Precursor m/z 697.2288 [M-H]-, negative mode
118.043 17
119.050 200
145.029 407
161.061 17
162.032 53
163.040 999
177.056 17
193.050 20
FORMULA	C39H38O12
DIAGNOSTIC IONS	163.040 = coumarate
CLASS	Lignans, neolignans and related compounds
SMILES	COc1cc(C(O)C(COC(=O)C=Cc2ccc(O)cc2)Oc2c(OC)cc(C=CCOC(=O)C=Cc3ccc(O)cc3)cc2OC)ccc1O
NAME	Dadahol A
REPORTED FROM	Artocarpus lacucha, Artocarpus dadah
INSTRUMENT	Orbitrap ID-X
COLLISION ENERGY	NCE 30
